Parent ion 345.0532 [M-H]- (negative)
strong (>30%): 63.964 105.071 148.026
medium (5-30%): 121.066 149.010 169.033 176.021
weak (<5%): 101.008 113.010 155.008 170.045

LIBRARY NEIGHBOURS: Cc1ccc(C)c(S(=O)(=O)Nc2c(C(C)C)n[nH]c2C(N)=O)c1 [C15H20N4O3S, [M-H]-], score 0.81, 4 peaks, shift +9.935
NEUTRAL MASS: 346.0599
FORMULA: C14H13F3N2O3S
PRECURSOR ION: C14H12F3N2O3S-
FRAGMENTS: 169.033 C8H9O2S-; 105.071 C8H9-; 63.964 O2S-
RDBE: 8
SMILES: Cc1ccc(C)c(S(=O)(=O)Nc2cc(C(F)(F)F)c[nH]c2=O)c1
INSTRUMENT: Bruker timsTOF Pro 2
COLLISION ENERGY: 60 eV
CCS: 166.9
